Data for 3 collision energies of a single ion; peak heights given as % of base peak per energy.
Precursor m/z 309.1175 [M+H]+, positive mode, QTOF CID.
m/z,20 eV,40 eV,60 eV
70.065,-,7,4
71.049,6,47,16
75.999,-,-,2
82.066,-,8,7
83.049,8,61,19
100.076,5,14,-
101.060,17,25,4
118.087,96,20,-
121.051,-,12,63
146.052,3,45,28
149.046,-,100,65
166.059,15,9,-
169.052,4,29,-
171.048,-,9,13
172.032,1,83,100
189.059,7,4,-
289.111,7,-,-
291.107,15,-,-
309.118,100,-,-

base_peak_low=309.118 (C11H16F3N4O3+); base_peak_high=172.032 (C6H4F2N3O+)
fragments: 291.107 C11H14F3N4O2+; 172.032 C6H4F2N3O+; 169.052 C6H6FN4O+; 166.059 C5H7F3N3+; 146.052 C5H6F2N3+; 121.051 C5H5N4+; 118.087 C5H12NO2+; 101.060 C5H9O2+
formula: C11H15F3N4O3
smiles: Cn1cc(NC(=O)NC2(CO)CCOC2)c(C(F)(F)F)n1
